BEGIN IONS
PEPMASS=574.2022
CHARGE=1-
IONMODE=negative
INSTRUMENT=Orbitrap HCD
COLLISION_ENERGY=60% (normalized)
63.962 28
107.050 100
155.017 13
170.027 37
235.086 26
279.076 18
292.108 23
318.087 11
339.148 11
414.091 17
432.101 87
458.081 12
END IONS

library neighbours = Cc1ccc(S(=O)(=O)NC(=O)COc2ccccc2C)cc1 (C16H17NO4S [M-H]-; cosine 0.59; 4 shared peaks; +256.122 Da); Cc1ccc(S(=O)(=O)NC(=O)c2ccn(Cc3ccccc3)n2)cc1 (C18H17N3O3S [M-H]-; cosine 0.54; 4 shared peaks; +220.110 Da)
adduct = [M-H]-
neutral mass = 575.2090
candidate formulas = C31H33N3O6S (+0.8 ppm), C24H27F6N7O3 (+2.6 ppm), C28H32ClF2N5O4 (-2.8 ppm), C33H31F2NO6 (-4.3 ppm), C16H35ClF4N9O5P (-5.0 ppm); 269 CHNOPSFCl formulas within 5 ppm
formula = C31H33N3O6S
fragments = 432.101 C23H18N3O4S-; 107.050 C7H7O-; 63.962 O2S-
class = Benzenoids > Benzene and substituted derivatives > Benzenesulfonamides
smiles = COc1cc(C(=O)NS(=O)(=O)c2ccccc2C)ccc1Cc1cn(C)c2ccc(NC(=O)OC3CCCC3)cc12
name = zafirlukast
